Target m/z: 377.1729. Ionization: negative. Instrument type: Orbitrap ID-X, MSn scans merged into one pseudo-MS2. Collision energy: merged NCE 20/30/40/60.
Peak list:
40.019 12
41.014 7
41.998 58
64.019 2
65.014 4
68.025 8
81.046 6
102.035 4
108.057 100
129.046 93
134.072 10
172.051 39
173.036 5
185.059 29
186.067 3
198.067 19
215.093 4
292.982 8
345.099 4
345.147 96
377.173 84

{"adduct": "[M-H]-", "formula": "C20H22N6O2", "groups": "amide; methoxy; pyridine; pyrrolidine; pyrimidine", "smiles": "COC1CC(CNC(=O)c2cnc3cnccc3c2)N(c2cc(C)ncn2)C1", "name": "N-{[(2S,4S)-4-methoxy-1-(6-methylpyrimidin-4-yl)pyrrolidin-2-yl]methyl}-1,7-naphthyridine-3-carboxamide"}
